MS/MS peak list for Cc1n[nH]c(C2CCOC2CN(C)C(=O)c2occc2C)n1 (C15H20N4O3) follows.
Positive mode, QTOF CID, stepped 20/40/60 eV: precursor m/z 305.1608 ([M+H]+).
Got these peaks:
96.056 3
109.029 54
122.072 6
124.087 11
136.088 20
138.103 8
148.088 4
164.083 6
166.098 61
195.125 4
223.120 6
305.163 100
Ion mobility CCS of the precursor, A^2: 170.8
